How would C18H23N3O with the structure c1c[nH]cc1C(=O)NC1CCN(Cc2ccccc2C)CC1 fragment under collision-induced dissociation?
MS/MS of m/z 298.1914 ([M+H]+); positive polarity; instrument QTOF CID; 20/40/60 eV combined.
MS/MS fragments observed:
77.039 / 0.07
79.056 / 0.06
94.030 / 0.24
103.055 / 0.06
105.071 / 0.70
188.144 / 0.19
198.092 / 0.04
205.171 / 0.18
298.192 / 1.00
